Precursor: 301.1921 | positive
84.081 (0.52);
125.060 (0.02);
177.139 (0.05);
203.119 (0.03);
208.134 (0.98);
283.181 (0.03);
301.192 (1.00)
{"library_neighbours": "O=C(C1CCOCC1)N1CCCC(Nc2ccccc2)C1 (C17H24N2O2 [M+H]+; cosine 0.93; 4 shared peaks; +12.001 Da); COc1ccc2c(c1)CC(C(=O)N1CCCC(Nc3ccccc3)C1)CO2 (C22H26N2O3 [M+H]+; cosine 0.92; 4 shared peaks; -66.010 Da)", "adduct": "[M+H]+", "formula": "C18H24N2O2", "precursor_ion": "C18H25N2O2+", "diagnostic_ions": "84.081 = tetrahydropyridinium (piperidine type)", "rdbe": "8", "smiles": "c1ccccc1NC1CCCN(C(=O)C2CC3CCC2O3)C1", "instrument": "Bruker timsTOF Pro 2", "collision_energy": "20 eV", "ccs": "171.7"}
